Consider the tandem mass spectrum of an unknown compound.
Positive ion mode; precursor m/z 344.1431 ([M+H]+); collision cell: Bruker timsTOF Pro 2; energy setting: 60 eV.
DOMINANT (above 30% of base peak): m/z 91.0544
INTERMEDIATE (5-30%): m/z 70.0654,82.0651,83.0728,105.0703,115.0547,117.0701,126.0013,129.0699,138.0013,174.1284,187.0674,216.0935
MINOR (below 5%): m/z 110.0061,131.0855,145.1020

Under [M+H]+, neutral M equals 344.1431 - 1.0073 = 343.1358 Da.
For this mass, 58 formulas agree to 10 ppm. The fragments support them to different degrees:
C18H21N3O2S +1.1 ppm, 100%
C13H22ClN7S +3.6 ppm, 100%
C16H26NO3PS -3.7 ppm, 100%
Fragment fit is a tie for C18H21N3O2S and C13H22ClN7S. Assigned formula C18H21N3O2S (+1.1 ppm, RDBE 10).
Fragment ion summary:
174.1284 C12H16N+, loss of C6H6N2O2S
138.0013 C6H4NOS+, loss of C12H18N2O
126.0013 C5H4NOS+, loss of C13H18N2O
117.0701 C9H9+, loss of C9H13N3O2S
115.0547 C9H7+, loss of C9H15N3O2S
105.0703 C8H9+, loss of C10H13N3O2S
91.0544 C7H7+, loss of C11H15N3O2S; benzyl/tropylium
82.0651 C5H8N+, loss of C13H14N2O2S
70.0654 C4H8N+, loss of C14H14N2O2S; pyrrolinium (proline/pyrrolidine immonium)
Fragment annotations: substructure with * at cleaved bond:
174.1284 *CN1CCCC1Cc1ccccc1
138.0013 *CC(=O)Nc1sccc1*
126.0013 *c1sccc1C(N)=O
117.0701 *CC(*)Cc1ccccc1
Identified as NC(=O)c1ccsc1NC(=O)CN1CCCC1Cc1ccccc1 (molecular formula C18H21N3O2S).
